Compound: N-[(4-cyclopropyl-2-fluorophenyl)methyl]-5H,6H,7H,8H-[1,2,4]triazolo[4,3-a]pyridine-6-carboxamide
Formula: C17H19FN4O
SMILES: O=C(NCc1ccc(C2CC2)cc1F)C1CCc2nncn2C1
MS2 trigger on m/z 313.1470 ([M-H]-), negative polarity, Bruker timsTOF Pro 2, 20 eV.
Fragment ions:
* 313.1475 100 "C17H18FN4O-"
* 147.0681 79 "C7H7N4-"
* 172.0774 70 "C11H10NO-"
* 293.1415 42 "C17H17N4O-"
* 171.0693 22
* 122.0724 12 "C6H8N3-"
* 94.0421 11
* 266.1294 7 "C16H16N3O-"
* 150.0672 6 "C7H8N3O-"
* 265.1468 4
CCS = 183.8
